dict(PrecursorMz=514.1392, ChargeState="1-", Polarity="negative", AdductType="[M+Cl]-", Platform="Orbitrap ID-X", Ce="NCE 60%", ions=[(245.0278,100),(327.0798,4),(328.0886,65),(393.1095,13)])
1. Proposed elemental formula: C23H25ClF3N5O
2. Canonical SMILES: CC(C)NC(=O)N1CCC(N=C2Nc3cc(F)ccc3N(CC(F)F)c3ccc(Cl)cc32)C1
3. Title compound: NVS-PAK1-1
